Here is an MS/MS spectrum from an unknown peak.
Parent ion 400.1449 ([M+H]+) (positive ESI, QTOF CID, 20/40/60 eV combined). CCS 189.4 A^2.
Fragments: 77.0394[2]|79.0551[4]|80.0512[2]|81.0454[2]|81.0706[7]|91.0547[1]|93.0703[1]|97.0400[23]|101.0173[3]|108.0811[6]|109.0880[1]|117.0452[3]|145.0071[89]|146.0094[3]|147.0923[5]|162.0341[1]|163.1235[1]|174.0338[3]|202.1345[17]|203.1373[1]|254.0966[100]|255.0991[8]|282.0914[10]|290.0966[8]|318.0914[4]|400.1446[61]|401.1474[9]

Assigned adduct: [M+H]+. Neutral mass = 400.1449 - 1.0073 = 399.1376 Da.
formula_candidates=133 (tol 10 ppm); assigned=C19H21N5O3S; error=+2.8 ppm; rdbe=12
Top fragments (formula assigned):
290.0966 C14H16N3O2S+, loss of C5H6N2O
147.0923 C9H11N2+, loss of C10H11N3O3S
145.0071 C4H5N2O2S+, loss of C15H17N3O
108.0811 C7H10N+, loss of C12H12N4O3S
81.0706 C6H9+, loss of C13H13N5O3S
Cleavage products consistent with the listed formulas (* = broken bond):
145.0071 *S(=O)(=O)c1ccnn1C
108.0811 *N1CC2CCCC2(*)C1
Annotation: Cn1nccc1S(=O)(=O)N1CC2CCCC2(c2nc(-c3ccccc3)no2)C1, C19H21N5O3S
